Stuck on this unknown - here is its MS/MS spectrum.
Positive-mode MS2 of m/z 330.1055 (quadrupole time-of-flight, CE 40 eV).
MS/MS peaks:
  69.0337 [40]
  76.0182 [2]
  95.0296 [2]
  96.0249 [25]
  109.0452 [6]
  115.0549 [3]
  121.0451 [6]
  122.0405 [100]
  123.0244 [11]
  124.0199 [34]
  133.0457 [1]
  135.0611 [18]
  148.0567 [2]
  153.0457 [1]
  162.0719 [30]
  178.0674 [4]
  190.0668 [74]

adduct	[M+H]+
formula	C17H13F2N3O2
smiles	O=C(NCCc1coc(-c2ccc(F)cc2)n1)c1cncc(F)c1
